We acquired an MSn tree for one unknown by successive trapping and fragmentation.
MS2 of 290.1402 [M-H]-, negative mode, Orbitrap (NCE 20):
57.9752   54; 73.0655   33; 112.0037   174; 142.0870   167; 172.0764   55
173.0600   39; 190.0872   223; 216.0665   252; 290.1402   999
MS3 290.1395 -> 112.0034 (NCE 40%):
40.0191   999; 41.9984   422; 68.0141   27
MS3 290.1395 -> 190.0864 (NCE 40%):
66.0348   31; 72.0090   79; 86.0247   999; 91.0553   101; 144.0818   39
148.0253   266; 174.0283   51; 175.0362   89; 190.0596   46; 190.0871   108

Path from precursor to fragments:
C16H20NO4- -(C12H18O)-> C4H2NO3-
C16H20NO4- -(C5H8O2)-> C11H12NO2-
- Anyone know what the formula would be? C16H21NO4
- Identify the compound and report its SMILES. CC(C)(C)OC(=O)N1CC(c2ccccc2)CC1C(=O)O
